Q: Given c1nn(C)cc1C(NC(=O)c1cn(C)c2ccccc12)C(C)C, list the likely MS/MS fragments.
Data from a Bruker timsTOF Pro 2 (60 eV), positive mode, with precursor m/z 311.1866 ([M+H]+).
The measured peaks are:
strong (>30%): 95.0611 [C5H7N2+]
medium (5-30%): 81.0579 [C5H7N+] 83.0614 [C4H7N2+] 94.0657 96.0813 103.0549 109.0770 110.0971 130.0658 [C9H8N+] 137.1083 [C8H13N2+] 158.0606 [C10H8NO+]
weak (<5%): 77.0397 [C6H5+] 80.0505 [C5H6N+] 117.0582 [C8H7N+] 121.0767 [C7H9N2+] 122.0839 [C7H10N2+]
CCS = 177.4
